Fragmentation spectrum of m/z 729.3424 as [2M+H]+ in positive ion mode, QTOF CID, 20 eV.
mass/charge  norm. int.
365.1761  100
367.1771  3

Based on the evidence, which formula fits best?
C16H24N6O2S
